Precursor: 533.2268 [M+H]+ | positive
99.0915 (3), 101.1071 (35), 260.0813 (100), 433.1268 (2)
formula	C29H27F3N6O
class	Benzene and substituted derivatives / Anilides
groups	amide, tertiary amine, benzene ring, piperazine, imidazole, trifluoromethyl, alkyne
name	Ponatinib
smiles	Cc1ccc(C(=O)Nc2ccc(CN3CCN(C)CC3)c(C(F)(F)F)c2)cc1C#Cc1cnc2cccnn12
instrument	Orbitrap ID-X
collision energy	30% (normalized)
